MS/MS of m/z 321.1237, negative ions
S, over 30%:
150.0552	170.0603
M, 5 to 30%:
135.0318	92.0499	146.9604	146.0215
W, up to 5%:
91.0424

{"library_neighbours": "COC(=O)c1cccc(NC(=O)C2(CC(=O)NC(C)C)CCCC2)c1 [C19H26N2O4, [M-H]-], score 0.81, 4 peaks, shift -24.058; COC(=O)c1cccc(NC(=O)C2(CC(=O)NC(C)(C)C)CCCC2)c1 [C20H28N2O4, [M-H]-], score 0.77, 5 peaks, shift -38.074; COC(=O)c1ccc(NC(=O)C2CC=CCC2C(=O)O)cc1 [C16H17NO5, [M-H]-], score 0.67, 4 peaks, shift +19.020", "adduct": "[M-H]-", "formula": "C19H18N2O3", "name": "METHYL 3-[3-(1H-INDOL-4-YL)PROPANAMIDO]BENZOATE", "smiles": "c1ccc(CCC(=O)Nc2cccc(C(=O)OC)c2)c2cc[nH]c12", "instrument": "Orbitrap ID-X", "collision_energy": "NCE 45%"}
